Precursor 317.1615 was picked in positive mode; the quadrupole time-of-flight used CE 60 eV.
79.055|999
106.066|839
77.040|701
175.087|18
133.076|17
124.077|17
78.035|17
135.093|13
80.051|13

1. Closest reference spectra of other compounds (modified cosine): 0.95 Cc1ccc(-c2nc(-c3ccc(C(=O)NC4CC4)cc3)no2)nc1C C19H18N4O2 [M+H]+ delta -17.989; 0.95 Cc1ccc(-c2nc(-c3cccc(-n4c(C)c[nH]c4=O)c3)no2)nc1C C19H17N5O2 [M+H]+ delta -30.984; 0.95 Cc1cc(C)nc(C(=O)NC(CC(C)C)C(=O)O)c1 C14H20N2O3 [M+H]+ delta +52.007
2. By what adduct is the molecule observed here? [M+H]+
3. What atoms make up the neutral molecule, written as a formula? C16H20N4O3
4. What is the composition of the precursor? C16H21N4O3+
5. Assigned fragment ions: 106.066 C7H8N+, 77.040 C6H5+
6. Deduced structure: C1(c2nnc(C)o2)CN(C(=O)c2cccc(CC)n2)CC(C)O1
